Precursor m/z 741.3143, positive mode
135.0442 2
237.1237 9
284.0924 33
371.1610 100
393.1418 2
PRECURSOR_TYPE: [2M+H]+. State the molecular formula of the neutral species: C20H22N2O5. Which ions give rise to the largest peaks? 371.1610 C20H23N2O5+; 284.0924 C16H14NO4+; 237.1237 C12H17N2O3+. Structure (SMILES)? COc1ccc(C(=O)N2CCOCC2)cc1NC(=O)C1CC1c1ccco1. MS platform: Bruker timsTOF Pro 2. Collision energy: 40 eV. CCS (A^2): 259.6.
